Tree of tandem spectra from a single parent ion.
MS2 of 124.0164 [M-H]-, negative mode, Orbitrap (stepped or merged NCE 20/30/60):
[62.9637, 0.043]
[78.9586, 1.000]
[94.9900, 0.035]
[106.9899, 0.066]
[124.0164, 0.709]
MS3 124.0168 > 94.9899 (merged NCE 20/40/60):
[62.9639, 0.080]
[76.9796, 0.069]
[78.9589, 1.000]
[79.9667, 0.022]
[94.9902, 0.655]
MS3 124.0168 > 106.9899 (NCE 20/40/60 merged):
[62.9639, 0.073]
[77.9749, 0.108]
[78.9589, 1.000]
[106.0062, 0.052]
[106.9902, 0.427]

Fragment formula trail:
C2H7NO3P- -(CH3N)-> CH4O3P-
C2H7NO3P- -(H3N)-> C2H4O3P-
FORMULA: C2H8NO3P
CLASS: Organic acids and derivatives > Organic phosphonic acids and derivatives > Organic phosphonic acids
SMILES: NCCP(=O)(O)O
NAME: (2-Aminoethyl)phosphonic acid
